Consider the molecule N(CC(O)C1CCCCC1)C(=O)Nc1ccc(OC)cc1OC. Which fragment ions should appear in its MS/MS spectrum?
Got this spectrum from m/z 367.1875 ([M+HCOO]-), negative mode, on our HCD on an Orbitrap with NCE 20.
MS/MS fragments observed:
STRONG [30-100%]: 44.9976, 168.1020
MEDIUM [5-30%]: 321.1810 [C17H25N2O4-]
